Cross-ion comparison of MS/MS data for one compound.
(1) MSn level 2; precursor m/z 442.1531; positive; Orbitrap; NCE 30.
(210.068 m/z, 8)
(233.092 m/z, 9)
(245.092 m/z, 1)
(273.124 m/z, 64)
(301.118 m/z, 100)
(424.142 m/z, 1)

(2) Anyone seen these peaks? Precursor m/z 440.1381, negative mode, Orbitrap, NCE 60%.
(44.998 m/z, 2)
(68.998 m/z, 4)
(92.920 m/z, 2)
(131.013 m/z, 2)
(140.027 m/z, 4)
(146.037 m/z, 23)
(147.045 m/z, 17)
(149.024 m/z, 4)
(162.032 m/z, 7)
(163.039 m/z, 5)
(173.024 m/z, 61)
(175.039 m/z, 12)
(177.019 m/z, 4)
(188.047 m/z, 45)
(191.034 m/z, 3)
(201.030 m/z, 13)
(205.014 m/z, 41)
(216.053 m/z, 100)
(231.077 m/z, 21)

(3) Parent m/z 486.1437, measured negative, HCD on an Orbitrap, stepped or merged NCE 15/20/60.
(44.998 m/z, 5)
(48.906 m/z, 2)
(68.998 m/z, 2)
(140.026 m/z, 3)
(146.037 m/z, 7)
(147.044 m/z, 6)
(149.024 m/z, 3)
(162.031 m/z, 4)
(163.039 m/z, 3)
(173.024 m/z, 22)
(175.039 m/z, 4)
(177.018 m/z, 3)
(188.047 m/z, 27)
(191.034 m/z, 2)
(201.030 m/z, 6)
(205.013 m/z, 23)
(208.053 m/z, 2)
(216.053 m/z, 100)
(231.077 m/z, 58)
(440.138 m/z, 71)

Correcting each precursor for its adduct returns 441.1458 from 442.1531 as [M+H]+, 441.1454 from 440.1381 as [M-H]-, 441.1455 from 486.1437 as [M+HCOO]-.
1. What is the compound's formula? C23H24ClN3O4
2. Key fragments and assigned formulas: from the [M+HCOO]- precursor, 440.138 C23H23ClN3O4-, 231.077 C12H11N2O3-
3. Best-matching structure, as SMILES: Cc1c(Cl)cccc1NC(=O)CCCn1nc(-c2ccc(OC)c(OC)c2)ccc1=O
